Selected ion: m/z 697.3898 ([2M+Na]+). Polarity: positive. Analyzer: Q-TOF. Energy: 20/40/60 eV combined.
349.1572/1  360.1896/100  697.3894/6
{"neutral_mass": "337.2002", "formula": "C17H27N3O4", "fragments": "360.1896 C17H27N3NaO4+"}
